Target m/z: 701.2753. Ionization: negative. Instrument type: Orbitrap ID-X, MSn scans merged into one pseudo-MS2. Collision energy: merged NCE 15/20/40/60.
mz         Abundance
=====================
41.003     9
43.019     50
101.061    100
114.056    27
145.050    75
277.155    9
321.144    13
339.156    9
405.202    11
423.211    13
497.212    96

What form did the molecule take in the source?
[M+HCOO]-
What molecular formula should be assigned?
C30H44N2O14
What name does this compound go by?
amyloid P-IN-1
Can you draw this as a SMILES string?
O=C(OCOC(=O)C1CCCN1C(=O)CCCCC(=O)N1CCCC1C(=O)OCOC(=O)OC1CCOCC1)OC1CCOCC1
